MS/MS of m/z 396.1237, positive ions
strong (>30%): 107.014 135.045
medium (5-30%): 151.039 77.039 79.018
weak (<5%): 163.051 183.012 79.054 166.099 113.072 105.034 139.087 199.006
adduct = [M+H]+
formula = C17H21N3O6S
precursor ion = C17H22N3O6S+
diagnostic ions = 77.039 = phenyl
rdbe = 9
smiles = CC(C)c1nnc(C2CN(S(=O)(=O)c3ccc4c(c3)OCCO4)CCO2)o1
instrument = Bruker timsTOF Pro 2
collision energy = 60 eV
ccs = 191.2
